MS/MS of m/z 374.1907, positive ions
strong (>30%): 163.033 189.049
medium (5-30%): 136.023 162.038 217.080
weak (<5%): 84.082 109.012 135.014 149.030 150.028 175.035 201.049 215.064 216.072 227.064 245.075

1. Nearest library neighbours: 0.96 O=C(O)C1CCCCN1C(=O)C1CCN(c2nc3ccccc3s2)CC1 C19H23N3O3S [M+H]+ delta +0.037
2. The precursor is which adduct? [M+H]+
3. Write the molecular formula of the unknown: C20H27N3O2S
4. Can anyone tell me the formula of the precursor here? C20H28N3O2S+
5. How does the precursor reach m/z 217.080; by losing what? C8H15NO2
6. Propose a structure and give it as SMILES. CCOC1CCN(C(=O)C2CCN(c3nc4ccccc4s3)CC2)CC1
7. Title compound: 2-[4-(4-ethoxypiperidine-1-carbonyl)piperidin-1-yl]-1,3-benzothiazole
8. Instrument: Bruker timsTOF Pro 2
9. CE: 60 eV
10. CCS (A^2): 194.2
